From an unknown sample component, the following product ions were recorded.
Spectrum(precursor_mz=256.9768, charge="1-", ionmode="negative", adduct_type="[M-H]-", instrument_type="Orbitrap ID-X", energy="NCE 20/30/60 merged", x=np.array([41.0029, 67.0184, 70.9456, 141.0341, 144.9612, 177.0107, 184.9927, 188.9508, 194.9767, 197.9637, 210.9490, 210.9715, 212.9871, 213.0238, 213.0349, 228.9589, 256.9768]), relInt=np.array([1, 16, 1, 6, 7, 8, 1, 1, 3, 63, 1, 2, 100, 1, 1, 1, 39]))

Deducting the [M-H]- adduct from the precursor gives 256.9768 + 1.0073 = 257.9841 Da.
How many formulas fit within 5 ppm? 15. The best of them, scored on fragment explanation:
C5H9Cl2N4O2P +0.2 ppm, 42%
C6H7FO8S -1.9 ppm, 88%
C5H2F4N4O2S +2.4 ppm, 30%
C10H8ClO4P -3.1 ppm, 98%
C11H8Cl2O3 -3.8 ppm, 99%
Preferred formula C11H8Cl2O3 -- -3.8 ppm, RDBE 7, strongest fragment support.
Going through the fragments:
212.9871 C10H7Cl2O-, loss of carbon dioxide (CO2)
197.9637 C9H4Cl2O-, loss of C2H3O2
177.0107 C10H6ClO-, loss of CHClO2
144.9612 C6H3Cl2-, loss of C5H4O3
141.0341 C10H5O-, loss of CH2Cl2O2
67.0184 C4H3O-, loss of C7H4Cl2O2
Annotated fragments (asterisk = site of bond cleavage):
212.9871 *C1CC1C(=O)c1ccc(Cl)c(Cl)c1
197.9637 *CC(*)C(=O)c1ccc(Cl)c(Cl)c1
144.9612 *c1ccc(Cl)c(Cl)c1
The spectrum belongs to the C11H8Cl2O3 compound O=C(O)C1CC1C(=O)c1ccc(Cl)c(Cl)c1.
